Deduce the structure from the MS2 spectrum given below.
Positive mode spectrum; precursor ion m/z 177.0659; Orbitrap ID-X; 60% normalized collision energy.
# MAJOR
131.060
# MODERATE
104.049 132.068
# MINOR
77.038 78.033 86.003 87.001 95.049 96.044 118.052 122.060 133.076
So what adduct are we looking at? [M+H]+. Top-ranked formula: C9H8N2O2. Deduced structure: O=C(O)Cc1c[nH]c2ncccc12.
